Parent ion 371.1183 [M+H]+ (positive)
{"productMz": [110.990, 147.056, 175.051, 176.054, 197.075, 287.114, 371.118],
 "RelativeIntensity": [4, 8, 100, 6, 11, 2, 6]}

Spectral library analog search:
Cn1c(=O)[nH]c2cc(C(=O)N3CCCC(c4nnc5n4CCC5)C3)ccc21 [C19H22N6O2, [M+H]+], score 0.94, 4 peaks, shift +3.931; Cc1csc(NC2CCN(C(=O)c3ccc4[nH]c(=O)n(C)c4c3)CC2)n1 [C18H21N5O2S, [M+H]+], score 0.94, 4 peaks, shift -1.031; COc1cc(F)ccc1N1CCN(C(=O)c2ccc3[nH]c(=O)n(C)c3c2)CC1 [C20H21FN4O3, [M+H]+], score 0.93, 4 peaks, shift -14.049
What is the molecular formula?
C18H18N4O3S
Assign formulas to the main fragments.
197.075 C9H13N2OS+, 175.051 C9H7N2O2+, 147.056 C8H7N2O+
Molecular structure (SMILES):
Cc1ccn(CC(=O)N2CCN(C(=O)c3cccs3)CC2)c(=O)c1C#N
Which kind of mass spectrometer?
Bruker timsTOF Pro 2
Collision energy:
20 eV
